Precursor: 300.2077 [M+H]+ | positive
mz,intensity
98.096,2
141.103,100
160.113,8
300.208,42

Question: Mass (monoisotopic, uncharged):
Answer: 299.1998
Question: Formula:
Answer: C18H25N3O
Question: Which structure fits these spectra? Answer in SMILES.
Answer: C(NC(=O)N1CCC=C(c2ccccc2)C1)C1CCCN1C
Question: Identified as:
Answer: N-[(1-methylpyrrolidin-2-yl)methyl]-5-phenyl-1,2,3,6-tetrahydropyridine-1-carboxamide
Question: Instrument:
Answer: Bruker timsTOF Pro 2
Question: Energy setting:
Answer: 20 eV
Question: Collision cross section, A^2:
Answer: 179.2
